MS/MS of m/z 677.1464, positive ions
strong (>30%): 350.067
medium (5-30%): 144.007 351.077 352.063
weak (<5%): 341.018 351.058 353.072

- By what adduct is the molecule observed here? [2M+Na]+
- What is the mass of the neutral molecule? 327.0775
- Formula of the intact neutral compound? C17H14ClN3O2
- Translate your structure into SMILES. O=C(c1cccnc1O)N1CCn2c(cc3ccc(Cl)cc32)C1
- What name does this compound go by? 3-{7-chloro-1H,2H,3H,4H-pyrazino[1,2-a]indole-2-carbonyl}pyridin-2-ol
- Instrument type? Bruker timsTOF Pro 2
- Energy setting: 20/40/60 eV combined
- Collision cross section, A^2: 236.8
